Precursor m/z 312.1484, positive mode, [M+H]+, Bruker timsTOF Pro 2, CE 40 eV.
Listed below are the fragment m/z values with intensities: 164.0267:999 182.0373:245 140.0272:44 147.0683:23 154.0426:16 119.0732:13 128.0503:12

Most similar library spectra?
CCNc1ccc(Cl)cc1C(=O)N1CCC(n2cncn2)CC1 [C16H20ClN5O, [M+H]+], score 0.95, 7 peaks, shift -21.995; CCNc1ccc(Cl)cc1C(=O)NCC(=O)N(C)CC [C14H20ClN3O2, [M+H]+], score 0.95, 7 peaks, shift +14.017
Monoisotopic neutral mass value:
311.1401
Which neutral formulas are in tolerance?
C12H25NO6S (+2.8 ppm), C15H22ClN3O2 (+3.4 ppm), C11H26N3O3PS (-6.8 ppm), C9H21N5O7 (-9.6 ppm); 30 CHNOPSFCl formulas within 10 ppm
Formula:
C15H22ClN3O2
What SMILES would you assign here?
CCNc1ccc(Cl)cc1C(=O)NC(C(=O)NC)C(C)C
